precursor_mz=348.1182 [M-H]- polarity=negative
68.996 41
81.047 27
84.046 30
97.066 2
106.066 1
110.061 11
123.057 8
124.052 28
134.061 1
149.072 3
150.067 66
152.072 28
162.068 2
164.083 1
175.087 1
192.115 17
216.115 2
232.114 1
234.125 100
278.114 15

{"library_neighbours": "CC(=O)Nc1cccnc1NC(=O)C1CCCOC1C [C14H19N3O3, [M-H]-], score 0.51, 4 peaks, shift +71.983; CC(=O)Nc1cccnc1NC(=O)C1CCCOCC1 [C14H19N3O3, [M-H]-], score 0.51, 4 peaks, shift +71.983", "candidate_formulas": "C14H24ClF4NS (+0.2 ppm), C14H18F3N3O4 (+1.5 ppm), C9H19ClF3N7O2 (+4.0 ppm), C14H24ClN3O3S (+8.0 ppm), C20H16FN3O2 (+8.1 ppm); 76 CHNOPSFCl formulas within 10 ppm", "formula": "C14H18F3N3O4", "groups": "carboxylic acid; amide; alcohol; piperidine; pyrazole; trifluoromethyl", "smiles": "Cn1ncc(C(=O)O)c1C(=O)N1CCC(C(C)(O)C(F)(F)F)CC1", "instrument": "Bruker timsTOF Pro 2", "collision_energy": "40 eV", "ccs": "169.8"}
